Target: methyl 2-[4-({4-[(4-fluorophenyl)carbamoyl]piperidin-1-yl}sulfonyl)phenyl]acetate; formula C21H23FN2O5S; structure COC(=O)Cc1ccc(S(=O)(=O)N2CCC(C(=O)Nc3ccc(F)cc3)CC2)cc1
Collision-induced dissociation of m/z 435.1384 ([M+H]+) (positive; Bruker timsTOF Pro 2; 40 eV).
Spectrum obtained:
- s [over 30%]: 149.0604 177.0666 213.0222
- m [5 to 30%]: 82.0652 98.0603 121.0654 215.0203 242.0488 296.0951
- w [up to 5%]: 89.0387 126.0551 324.0901
CCS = 199.6
